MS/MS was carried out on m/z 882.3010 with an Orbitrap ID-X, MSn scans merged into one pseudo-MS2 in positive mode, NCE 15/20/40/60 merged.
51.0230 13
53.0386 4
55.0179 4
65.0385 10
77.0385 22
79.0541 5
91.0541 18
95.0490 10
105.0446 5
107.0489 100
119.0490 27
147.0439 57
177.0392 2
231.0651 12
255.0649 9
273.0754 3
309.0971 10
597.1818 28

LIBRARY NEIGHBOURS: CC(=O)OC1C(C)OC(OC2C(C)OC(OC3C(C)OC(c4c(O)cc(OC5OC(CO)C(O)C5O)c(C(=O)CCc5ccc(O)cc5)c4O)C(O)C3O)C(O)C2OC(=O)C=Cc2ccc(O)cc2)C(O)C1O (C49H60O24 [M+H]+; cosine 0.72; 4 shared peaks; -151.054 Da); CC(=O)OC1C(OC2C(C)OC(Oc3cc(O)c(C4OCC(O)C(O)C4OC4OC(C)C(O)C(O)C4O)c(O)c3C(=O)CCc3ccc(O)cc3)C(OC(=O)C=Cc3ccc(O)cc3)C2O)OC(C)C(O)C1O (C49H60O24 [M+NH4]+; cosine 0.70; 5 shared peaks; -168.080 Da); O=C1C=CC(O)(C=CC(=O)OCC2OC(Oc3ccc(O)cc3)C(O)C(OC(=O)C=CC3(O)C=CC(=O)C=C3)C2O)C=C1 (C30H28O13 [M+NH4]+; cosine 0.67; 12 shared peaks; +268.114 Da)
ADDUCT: [M+NH4]+
FORMULA: C40H48O21
SMILES: CC(C)CC1(C(=O)OCc2ccc(OC3OC(CO)C(O)C(O)C3O)cc2)CC(=O)OC(C(=O)O)CC(=O)OCC2OC(O1)C(OC(=O)C=Cc1ccc(O)cc1)C(O)C2O
